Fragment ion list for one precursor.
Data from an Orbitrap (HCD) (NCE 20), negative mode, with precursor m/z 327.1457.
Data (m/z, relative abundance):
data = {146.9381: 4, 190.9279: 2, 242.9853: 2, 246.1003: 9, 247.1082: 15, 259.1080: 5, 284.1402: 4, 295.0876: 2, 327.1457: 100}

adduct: [M-H]-
neutral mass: 328.1535
precursor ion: C17H19N4O3-
fragments: 284.1402 C16H18N3O2-, 259.1080 C14H15N2O3-, 247.1082 C13H15N2O3-, 246.1003 C13H14N2O3-
neutral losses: CHNO (isocyanic acid) to 284.1402
formula: C17H20N4O3
rdbe: 10
groups: imide, methoxy, urea, benzene ring, imidazole
smiles: C(CCN1C(=O)NC(Cc2cnc[nH]2)C1=O)c1cccc(OC)c1
